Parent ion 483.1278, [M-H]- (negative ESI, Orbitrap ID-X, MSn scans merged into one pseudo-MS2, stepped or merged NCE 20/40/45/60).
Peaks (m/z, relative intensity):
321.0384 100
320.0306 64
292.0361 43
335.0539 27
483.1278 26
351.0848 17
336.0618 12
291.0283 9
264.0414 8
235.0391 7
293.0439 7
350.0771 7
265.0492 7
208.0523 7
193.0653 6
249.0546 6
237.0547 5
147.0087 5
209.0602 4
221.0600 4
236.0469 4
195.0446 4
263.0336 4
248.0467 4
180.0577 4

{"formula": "C25H24O10", "precursor_ion": "C25H23O10-", "smiles": "COc1c(-c2ccc(O)cc2)cc(OC)c2c1oc1cc(O)c(OC3OC(CO)C(O)C3O)cc12"}
